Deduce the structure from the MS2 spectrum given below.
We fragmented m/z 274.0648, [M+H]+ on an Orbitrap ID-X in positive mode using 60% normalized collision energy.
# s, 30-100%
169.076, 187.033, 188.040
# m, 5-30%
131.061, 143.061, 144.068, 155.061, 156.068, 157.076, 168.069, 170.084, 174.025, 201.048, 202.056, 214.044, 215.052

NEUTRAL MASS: 273.0572
PRECURSOR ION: C13H12N3O2S+
FRAGMENTS: 214.044 C11H8N3S+; 143.061 C9H7N2+; 131.061 C8H7N2+
NEUTRAL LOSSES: C2H4O2 (acetic acid) to 214.044
FORMULA: C13H11N3O2S
RDBE: 10
GROUPS: carboxylic acid; benzene ring; imidazole; thiazole
SMILES: Cc1ncsc1-c1nc2ccccc2n1CC(=O)O
